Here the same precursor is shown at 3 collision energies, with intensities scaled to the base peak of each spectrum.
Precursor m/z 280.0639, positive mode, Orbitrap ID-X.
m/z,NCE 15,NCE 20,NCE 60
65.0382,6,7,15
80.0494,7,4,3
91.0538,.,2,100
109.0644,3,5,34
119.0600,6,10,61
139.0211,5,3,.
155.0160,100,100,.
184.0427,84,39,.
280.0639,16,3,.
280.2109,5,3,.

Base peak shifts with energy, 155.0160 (C7H7O2S+) first, then 91.0538 (C7H7+) at the top of the ramp.
adduct	[M+H]+
fragments	184.0427 C8H10NO2S+, 155.0160 C7H7O2S+, 91.0538 C7H7+, 65.0382 C5H5+
formula	C13H13NO4S
smiles	C#CC1CCN(S(=O)(=O)c2ccc(C)cc2)C(=O)O1
